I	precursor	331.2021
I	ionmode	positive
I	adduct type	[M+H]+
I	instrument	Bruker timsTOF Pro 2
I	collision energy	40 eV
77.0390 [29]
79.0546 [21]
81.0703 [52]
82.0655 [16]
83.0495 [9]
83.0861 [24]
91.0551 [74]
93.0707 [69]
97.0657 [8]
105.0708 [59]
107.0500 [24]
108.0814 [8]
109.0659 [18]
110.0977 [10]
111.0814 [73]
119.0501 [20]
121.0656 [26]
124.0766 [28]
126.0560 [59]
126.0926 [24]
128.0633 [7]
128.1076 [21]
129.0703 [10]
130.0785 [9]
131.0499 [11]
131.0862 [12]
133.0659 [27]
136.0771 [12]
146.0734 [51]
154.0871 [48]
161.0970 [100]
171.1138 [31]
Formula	C19H26N2O3
Smiles	COc1ccccc1C1(CNC(=O)N2CCC3(CCOC3)C2)CC1
Name	N-{[1-(2-methoxyphenyl)cyclopropyl]methyl}-2-oxa-7-azaspiro[4.4]nonane-7-carboxamide
